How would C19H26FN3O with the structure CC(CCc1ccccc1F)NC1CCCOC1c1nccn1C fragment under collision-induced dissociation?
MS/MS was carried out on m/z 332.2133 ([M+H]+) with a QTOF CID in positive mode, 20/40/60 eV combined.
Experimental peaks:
strong (>30%): 332.2142 165.1030 95.0609
medium (5-30%): 109.0454 137.0715 97.0757 123.0560 250.1603
weak (<5%): 137.1080 135.0925 262.1716 83.0607
CCS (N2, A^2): 174.9
